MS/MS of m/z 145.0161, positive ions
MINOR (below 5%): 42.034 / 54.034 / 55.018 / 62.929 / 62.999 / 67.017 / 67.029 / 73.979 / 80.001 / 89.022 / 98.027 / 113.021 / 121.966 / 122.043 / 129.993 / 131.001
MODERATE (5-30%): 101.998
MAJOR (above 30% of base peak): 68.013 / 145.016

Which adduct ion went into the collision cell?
[M+H]+
Provide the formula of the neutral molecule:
C5H5ClN2O
Fragmentation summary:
101.998 C3H3ClN2+
Translate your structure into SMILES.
COc1cnnc(Cl)c1
Chemical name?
3-CHLORO-5-METHOXYPYRIDAZINE
Instrument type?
Orbitrap ID-X, MSn scans merged into one pseudo-MS2
Which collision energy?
NCE 20/40/45/60 merged
